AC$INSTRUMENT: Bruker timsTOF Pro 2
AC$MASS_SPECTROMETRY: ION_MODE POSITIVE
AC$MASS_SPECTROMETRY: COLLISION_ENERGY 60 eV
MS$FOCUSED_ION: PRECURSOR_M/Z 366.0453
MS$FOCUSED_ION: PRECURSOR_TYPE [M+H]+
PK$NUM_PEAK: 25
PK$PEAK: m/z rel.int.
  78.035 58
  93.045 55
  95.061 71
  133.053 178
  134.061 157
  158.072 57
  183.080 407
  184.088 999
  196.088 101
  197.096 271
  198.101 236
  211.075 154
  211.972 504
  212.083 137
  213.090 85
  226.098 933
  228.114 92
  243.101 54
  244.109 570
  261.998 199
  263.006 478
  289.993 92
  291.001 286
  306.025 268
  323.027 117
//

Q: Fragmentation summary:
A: 306.025 C13H13BrN3O+; 261.998 C11H9BrN3+; 244.109 C13H14N3O2+; 228.114 C13H14N3O+; 226.098 C13H12N3O+; 212.083 C12H10N3O+; 196.088 C12H10N3+; 184.088 C11H10N3+
Q: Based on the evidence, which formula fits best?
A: C15H16BrN3O3
Q: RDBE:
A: 9
Q: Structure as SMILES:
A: C1c2nnc(-c3cc(OC)ccc3Br)n2CCC1C(=O)OC
